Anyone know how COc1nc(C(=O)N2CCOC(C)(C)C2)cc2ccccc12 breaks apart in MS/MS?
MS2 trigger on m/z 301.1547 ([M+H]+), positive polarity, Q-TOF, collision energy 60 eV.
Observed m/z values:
big peaks [> 30 %]: 143.037 115.043. mid-size peaks [5–30 %]: 158.061. small peaks [≤ 5 %]: 114.035 89.040.
CCS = 170.8
